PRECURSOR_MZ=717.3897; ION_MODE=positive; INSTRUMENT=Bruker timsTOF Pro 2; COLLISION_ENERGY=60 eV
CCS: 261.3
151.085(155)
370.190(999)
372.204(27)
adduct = [2M+Na]+
formula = C19H26FN3O2
smiles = C1CN(C(=O)NC(c2ccccc2F)C2CCCC2)CCC1C(N)=O
